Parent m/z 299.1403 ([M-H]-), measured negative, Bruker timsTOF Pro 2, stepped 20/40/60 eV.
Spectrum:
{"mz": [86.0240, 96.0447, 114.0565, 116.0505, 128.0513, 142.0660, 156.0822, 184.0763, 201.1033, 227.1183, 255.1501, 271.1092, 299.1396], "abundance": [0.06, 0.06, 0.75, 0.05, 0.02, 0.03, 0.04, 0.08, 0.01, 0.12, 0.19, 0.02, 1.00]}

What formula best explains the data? C17H20N2O3. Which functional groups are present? carboxylic acid; amide; benzene ring; indole. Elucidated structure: O=C(CCCc1c[nH]c2ccccc12)NC1(C(=O)O)CCC1.
